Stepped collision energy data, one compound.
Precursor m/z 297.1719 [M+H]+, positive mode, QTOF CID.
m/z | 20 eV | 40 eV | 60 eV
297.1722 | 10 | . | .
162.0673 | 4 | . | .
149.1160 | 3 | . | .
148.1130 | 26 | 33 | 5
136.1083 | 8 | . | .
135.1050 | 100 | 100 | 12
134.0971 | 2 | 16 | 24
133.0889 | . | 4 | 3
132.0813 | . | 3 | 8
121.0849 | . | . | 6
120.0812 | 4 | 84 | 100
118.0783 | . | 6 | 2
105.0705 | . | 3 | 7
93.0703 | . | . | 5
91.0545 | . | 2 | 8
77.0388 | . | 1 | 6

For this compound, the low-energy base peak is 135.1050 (C9H13N+) and the high-energy base peak is 120.0812 (C8H10N+).
{"fragments": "148.1130 C10H14N+, 135.1050 C9H13N+, 134.0971 C9H12N+, 120.0812 C8H10N+", "formula": "C17H20N4O", "smiles": "Cc1ccc(C)c(N(C)Cc2cc(-c3cnn(C)c3)no2)c1"}
